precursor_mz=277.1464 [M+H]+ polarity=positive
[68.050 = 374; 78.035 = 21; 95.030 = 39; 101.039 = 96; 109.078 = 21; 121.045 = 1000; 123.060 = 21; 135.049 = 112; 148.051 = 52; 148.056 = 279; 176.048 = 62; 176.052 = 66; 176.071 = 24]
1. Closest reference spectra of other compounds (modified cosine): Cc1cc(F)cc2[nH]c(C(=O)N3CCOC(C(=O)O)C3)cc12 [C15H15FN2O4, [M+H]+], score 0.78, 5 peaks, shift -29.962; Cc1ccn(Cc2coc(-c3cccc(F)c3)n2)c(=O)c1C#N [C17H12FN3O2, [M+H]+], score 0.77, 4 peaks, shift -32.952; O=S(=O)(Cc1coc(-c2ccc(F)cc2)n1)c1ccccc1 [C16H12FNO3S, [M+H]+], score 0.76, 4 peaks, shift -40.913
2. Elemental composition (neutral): C14H17FN4O
3. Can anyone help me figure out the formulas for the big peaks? 176.052 C10H7FNO+, 148.056 C9H7FN+, 135.049 C8H6FN+, 68.050 C4H6N+
4. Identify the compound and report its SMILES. Cc1ccc(F)c2[nH]c(C(=O)N3CC(N)C(N)C3)cc12
5. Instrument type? Bruker timsTOF Pro 2
6. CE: 60 eV
7. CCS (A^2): 170.7
